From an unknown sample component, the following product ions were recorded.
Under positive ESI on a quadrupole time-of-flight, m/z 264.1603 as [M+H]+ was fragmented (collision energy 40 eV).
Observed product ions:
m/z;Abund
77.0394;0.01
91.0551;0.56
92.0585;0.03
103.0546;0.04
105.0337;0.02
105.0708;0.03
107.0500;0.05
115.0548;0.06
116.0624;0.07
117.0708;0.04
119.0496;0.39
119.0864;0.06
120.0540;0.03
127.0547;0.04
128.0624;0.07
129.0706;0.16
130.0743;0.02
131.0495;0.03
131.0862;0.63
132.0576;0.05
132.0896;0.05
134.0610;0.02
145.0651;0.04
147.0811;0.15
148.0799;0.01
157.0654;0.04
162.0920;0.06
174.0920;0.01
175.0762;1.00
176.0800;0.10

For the [M+H]+ case the neutral comes to 264.1603 - 1.0073 = 263.1530 Da.
Mass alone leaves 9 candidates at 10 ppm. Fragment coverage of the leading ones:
C15H21NO3 +3.3 ppm, 92%
C9H22N5O2P +7.3 ppm, 62%
C8H18FN7O2 +9.2 ppm, 67%
Fragment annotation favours C15H21NO3, with a +3.3 ppm error and RDBE of 6.
Subformula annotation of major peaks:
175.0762 C11H11O2+, loss of C4H11NO
162.0920 C10H12NO+, loss of C5H10O2
147.0811 C10H11O+, loss of C5H11NO2
131.0862 C10H11+, loss of C5H11NO3
129.0706 C10H9+, loss of C5H13NO3
128.0624 C10H8+, loss of C5H14NO3
119.0496 C8H7O+, loss of C7H15NO2
116.0624 C9H8+, loss of C6H14NO3
91.0551 C7H7+, loss of C8H15NO3; benzyl/tropylium
Structural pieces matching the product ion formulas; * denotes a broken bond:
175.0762 *C(=O)c1cccc(C2CCOC2)c1
162.0920 *c1cccc(C(=O)NC(*)(C)C)c1
147.0811 *c1cccc(C2CCOC2)c1
The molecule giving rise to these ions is c1cc(C(=O)NC(C)(C)CO)cc(C2CCOC2)c1 (C15H21NO3).
